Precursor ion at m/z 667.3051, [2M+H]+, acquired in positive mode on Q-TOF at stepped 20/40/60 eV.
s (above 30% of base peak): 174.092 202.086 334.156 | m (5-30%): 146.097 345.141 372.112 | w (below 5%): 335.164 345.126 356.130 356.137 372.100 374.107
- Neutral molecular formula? C20H19N3O2
- Annotate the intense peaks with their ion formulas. 334.156 C20H20N3O2+, 202.086 C12H12NO2+, 174.092 C11H12NO+, 146.097 C10H12N+
- Ring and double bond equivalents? 13
- Compound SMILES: Cc1ccc(C#N)cc1NC(=O)CN1C(=O)CCCc2ccccc21
